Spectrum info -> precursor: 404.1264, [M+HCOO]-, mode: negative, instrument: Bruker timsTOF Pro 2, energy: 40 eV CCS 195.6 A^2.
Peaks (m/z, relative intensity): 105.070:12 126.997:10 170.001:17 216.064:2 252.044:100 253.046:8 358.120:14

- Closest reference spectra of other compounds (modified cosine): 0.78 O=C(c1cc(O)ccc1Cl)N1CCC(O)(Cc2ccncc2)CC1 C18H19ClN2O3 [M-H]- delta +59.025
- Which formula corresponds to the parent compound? C20H22ClNO3
- Which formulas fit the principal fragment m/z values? 358.120 C20H21ClNO3-; 252.044 C12H11ClNO3-; 170.001 C7H5ClNO2-; 126.997 C6H4ClO-; 105.070 C8H9-
- Please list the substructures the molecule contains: amide; phenol; alcohol; benzene ring; piperidine; aryl chloride
- Proposed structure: c1(CC2(O)CCN(C(=O)c3cc(O)ccc3Cl)CC2)cccc(C)c1
